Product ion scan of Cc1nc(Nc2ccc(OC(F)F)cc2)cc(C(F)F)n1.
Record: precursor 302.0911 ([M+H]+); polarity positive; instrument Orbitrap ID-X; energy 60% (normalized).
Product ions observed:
  42.034;18
  184.057;19
  211.068;24
  214.047;19
  235.092;32 = C12H11F2N3+
  241.058;32
  261.065;100
  302.091;21 = C13H12F4N3O+
